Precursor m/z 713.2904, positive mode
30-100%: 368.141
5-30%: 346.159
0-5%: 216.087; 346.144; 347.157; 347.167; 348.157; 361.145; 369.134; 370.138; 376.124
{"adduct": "[2M+Na]+", "neutral_mass": "345.1511", "formula": "C18H23N3O2S", "instrument": "Bruker timsTOF Pro 2", "collision_energy": "20 eV", "ccs": "259.6"}
